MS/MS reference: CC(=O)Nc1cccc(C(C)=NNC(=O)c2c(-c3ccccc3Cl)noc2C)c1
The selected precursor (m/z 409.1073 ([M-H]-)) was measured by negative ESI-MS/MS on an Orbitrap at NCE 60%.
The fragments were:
strong (>30%): 198.0424 118.0654 [C8H8N-] 142.0415 157.0397 [C9H5N2O-] 83.0131 132.0208 41.9979 [CNO-] 141.0336 [C10H5O-]
medium (5-30%): 82.0291 [C4H4NO-] 169.0396 199.0500 [C11H7N2O2-]
